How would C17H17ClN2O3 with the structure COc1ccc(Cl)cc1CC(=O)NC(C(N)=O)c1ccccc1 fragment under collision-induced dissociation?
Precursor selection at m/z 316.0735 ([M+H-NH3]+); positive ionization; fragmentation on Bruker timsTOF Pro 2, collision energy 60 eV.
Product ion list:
      m/z abundance Annotation
 192.0413         3
 131.0495         5    C9H7O+
 125.0164       100   C7H6Cl+
 121.0275         3
 106.0646        20    C7H8N+
  99.0025        15
  93.0348         3    C6H5O+
  90.0471         9     C7H6+
  79.0552        43     C6H7+
  77.0384         7     C6H5+
  65.0390         4
